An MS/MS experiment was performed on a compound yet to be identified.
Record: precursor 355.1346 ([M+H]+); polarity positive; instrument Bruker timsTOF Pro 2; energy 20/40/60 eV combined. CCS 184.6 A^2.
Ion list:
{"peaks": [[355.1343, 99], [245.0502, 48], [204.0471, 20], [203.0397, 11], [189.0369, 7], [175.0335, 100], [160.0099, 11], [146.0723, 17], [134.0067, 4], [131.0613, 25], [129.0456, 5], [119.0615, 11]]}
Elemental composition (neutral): C17H18N6OS. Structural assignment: Cn1c2ccccc2n2c(SCc3nc(C4CCCC4)no3)nnc12.
